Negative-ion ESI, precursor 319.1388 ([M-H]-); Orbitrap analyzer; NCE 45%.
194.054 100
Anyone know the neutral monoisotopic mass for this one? 320.1449. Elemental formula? C16H18F2N4O. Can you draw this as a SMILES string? O=C(CCC1CCNC1)Nc1cc(-c2cc(F)cc(F)c2)[nH]n1.
